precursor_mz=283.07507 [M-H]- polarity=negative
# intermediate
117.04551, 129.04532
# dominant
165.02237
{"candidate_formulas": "C15H13ClN4 (-1.9 ppm), C13H17FN2S2 (+2.2 ppm), C13H17O5P (+3.5 ppm), C11H19F2O2PS (+4.2 ppm); 20 CHNOPSFCl formulas within 5 ppm", "formula": "C15H13ClN4", "smiles": "Cc1ccc(Nc2nc(N)c3ccccc3n2)cc1Cl", "name": "RPW-24", "instrument": "Orbitrap ID-X", "collision_energy": "NCE 45"}
